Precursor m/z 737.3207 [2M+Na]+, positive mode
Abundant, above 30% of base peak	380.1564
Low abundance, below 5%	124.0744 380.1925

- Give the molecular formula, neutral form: C17H22F3N3O2
- Structure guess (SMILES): O=C(NC1CCN(c2ccccc2C(F)(F)F)C1)NC1(CO)CCC1
- Which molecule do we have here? 3-[1-(hydroxymethyl)cyclobutyl]-1-{1-[2-(trifluoromethyl)phenyl]pyrrolidin-3-yl}urea
- MS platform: Bruker timsTOF Pro 2
- Energy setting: 40 eV
- Collision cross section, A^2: 264.2
